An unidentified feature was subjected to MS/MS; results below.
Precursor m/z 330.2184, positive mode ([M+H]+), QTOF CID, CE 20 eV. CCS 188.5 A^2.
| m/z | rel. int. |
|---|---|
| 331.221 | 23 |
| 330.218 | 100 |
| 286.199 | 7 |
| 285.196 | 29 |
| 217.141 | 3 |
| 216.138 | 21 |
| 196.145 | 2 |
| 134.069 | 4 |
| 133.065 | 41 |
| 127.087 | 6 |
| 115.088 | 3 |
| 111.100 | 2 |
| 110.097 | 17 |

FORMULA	C19H27N3O2
RDBE	8
SMILES	CCc1ccc(C(=O)N2CCC(N3CCCC3C(N)=O)CC2)cc1
